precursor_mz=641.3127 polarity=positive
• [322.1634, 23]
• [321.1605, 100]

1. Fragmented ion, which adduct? [2M+H]+
2. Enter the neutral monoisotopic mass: 320.1525
3. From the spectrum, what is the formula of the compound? C20H20N2O2
4. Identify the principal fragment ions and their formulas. 321.1605 C20H21N2O2+
5. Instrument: Bruker timsTOF Pro 2
6. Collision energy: 20 eV
7. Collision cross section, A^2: 235.1
